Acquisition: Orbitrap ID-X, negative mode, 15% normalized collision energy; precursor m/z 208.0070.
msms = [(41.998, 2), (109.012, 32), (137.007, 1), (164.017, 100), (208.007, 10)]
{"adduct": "[M-H]-", "formula": "C9H7NO3S", "diagnostic_ions": "41.998 = cyanate", "smiles": "O=C(O)Cn1sc2ccccc2c1=O"}
